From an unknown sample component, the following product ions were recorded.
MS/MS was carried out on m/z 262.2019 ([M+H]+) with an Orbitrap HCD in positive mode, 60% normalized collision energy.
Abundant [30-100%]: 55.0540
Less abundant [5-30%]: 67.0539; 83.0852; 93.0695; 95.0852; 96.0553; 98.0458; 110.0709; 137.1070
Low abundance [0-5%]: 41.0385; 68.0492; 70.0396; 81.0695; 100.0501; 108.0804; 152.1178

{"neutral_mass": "261.1953", "formula": "C14H23N5", "smiles": "C1CCC(n2nnnc2N2CCC(C3CC3)C2)CC1"}
